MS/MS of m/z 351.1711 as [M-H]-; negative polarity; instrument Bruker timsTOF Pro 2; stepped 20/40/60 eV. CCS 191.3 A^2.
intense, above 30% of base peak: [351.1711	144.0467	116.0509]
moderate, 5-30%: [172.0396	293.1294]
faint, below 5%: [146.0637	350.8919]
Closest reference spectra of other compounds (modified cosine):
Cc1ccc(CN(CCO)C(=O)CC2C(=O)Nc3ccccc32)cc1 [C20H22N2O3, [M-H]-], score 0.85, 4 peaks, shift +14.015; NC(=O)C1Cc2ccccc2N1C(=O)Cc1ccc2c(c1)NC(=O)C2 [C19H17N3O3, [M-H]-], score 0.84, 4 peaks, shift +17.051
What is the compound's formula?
C21H24N2O3
Assigned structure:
CC(C)(O)CN(Cc1ccccc1)C(=O)CC1C(=O)Nc2ccccc21
